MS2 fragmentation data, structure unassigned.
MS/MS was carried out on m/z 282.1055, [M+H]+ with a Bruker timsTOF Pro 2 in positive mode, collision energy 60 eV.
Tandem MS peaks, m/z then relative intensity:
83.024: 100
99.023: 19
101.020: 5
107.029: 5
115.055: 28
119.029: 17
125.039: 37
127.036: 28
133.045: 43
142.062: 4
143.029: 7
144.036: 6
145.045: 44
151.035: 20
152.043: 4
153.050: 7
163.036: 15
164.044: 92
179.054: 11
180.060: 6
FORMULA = C13H13F2N3O2
SMILES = Cc1nnc(N2CC(O)CC2c2ccc(F)c(F)c2)o1
